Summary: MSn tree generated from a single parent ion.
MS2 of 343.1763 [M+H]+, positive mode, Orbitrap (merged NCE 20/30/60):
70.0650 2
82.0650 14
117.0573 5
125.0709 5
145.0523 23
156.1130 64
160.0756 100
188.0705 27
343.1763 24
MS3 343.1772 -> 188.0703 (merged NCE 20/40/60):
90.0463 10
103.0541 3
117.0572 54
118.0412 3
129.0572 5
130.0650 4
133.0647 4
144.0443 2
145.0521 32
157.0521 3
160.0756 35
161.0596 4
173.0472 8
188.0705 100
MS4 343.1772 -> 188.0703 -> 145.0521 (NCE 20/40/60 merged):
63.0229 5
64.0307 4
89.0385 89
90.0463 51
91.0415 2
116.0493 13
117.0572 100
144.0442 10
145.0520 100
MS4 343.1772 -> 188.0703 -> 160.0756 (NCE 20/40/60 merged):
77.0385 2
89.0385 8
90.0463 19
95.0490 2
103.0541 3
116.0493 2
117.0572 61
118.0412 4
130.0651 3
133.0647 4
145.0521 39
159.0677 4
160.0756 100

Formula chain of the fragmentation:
C18H23N4O3+ -(C7H13N3O)-> C11H10NO2+ -(C2H3O)-> C9H7NO+
C18H23N4O3+ -(C7H13N3O)-> C11H10NO2+ -(CO)-> C10H10NO+
Write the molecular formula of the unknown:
C18H22N4O3
Give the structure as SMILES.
O=C1NC2CN(C(=O)Cc3c[nH]c4ccc(OC)cc34)CCC2N1C
